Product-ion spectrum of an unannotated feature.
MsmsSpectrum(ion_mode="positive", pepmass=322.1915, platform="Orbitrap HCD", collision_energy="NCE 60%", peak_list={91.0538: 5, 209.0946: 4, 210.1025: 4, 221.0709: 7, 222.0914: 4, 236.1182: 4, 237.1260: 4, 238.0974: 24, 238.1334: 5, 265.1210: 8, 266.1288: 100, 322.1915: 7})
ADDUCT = [M+H]+
NEUTRAL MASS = 321.1841
PRECURSOR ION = C20H24N3O+
NEUTRAL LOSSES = C4H8 (butene) to 266.1288
FORMULA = C20H23N3O
SMILES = C(#N)c1c(N)nc2c(c1-c1ccc(OCCCC)cc1)CCCC2
